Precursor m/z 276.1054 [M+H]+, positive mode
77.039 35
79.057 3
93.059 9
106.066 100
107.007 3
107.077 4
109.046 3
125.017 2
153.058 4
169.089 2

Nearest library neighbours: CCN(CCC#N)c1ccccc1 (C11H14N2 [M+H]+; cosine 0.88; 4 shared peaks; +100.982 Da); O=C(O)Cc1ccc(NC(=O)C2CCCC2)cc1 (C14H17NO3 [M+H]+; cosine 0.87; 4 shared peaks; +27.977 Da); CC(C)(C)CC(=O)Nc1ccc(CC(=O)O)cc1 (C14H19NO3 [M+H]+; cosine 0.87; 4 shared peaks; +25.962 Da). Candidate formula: C15H17NO2S. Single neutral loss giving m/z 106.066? C8H10O2S. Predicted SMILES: c1cc(CC)ccc1S(=O)(=O)N(C)c1ccccc1. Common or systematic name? 4-ethyl-N-methyl-N-phenylbenzene-1-sulfonamide. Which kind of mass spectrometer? Bruker timsTOF Pro 2. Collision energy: 60 eV. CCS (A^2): 162.9.
